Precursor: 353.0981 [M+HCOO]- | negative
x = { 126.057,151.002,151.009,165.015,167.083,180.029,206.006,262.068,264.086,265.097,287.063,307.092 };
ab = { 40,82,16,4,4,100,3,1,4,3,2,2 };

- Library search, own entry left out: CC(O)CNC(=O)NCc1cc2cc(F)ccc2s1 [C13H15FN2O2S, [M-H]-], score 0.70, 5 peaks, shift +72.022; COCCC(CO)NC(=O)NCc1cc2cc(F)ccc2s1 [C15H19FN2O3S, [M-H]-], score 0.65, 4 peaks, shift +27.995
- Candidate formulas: C7H19ClF2N6OS (+0.4 ppm), C15H17FN2O2S (+1.4 ppm), C20H14F2O (-4.5 ppm), C17H15F3O2 (-8.2 ppm); 50 CHNOPSFCl formulas within 10 ppm
- Deduce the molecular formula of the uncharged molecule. C15H17FN2O2S
- Which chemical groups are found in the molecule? alcohol; urea; benzene ring; thiophene; aryl fluoride
- Proper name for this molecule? 1-[(5-fluoro-1-benzothiophen-2-yl)methyl]-3-{[1-(hydroxymethyl)cyclopropyl]methyl}urea
- Proposed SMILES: O=C(NCc1cc2cc(F)ccc2s1)NCC1(CO)CC1
- Which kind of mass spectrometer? Bruker timsTOF Pro 2
- Which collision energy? 40 eV
- CCS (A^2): 184.1
